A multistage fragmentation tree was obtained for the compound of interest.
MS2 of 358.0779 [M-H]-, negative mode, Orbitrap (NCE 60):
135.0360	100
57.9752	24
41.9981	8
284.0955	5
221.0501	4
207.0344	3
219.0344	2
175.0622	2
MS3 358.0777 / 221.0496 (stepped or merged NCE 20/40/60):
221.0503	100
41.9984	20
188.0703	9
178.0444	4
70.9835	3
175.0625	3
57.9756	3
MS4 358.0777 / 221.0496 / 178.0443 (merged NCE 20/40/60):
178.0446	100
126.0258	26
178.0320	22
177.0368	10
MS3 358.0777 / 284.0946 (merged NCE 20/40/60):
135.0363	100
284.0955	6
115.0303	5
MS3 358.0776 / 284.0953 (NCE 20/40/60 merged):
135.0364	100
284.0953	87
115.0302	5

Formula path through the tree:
C16H13FN5O2S-, minus C7H4FNO gives C9H9N4OS-, minus CHNO gives C8H8N3S-
1. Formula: C16H14FN5O2S
2. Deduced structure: Cc1nc2nc(SCC(=O)Nc3ccc(F)cc3)[nH]c(=O)c2nc1C
